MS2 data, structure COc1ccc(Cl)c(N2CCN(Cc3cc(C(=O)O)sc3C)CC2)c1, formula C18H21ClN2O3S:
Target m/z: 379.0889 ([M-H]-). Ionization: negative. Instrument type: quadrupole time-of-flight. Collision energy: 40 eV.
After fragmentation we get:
{"mz": [225.080, 154.006, 156.022, 174.080, 211.064, 335.102, 109.011, 182.038, 140.997, 209.049, 131.039, 97.011, 110.019, 168.022, 168.026, 118.029, 173.071, 196.051, 120.043, 94.031],
 "rel": [1.00, 0.89, 0.84, 0.38, 0.37, 0.31, 0.25, 0.21, 0.16, 0.14, 0.11, 0.10, 0.07, 0.06, 0.05, 0.05, 0.04, 0.03, 0.03, 0.03]}
CCS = 188.4
